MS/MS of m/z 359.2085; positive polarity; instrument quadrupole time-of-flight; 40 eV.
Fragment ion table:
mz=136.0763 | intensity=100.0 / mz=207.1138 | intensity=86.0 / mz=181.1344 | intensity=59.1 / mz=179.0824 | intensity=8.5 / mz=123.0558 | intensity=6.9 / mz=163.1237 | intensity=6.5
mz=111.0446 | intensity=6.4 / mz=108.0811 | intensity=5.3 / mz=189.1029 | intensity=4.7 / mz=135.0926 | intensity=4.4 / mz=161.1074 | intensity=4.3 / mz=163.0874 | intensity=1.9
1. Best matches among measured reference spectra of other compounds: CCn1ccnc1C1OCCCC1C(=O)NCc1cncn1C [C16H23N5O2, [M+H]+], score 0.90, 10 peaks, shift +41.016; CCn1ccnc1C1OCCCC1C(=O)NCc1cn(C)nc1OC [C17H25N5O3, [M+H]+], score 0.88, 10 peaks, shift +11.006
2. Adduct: [M+H]+
3. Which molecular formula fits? C19H26N4O3
4. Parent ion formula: C19H27N4O3+
5. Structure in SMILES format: CCn1ccnc1C1OCCCC1C(=O)NCc1ccc(C)n(C)c1=O
6. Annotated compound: (2R,3R)-N-[(1,6-dimethyl-2-oxo-1,2-dihydropyridin-3-yl)methyl]-2-(1-ethyl-1H-imidazol-2-yl)oxane-3-carboxamide
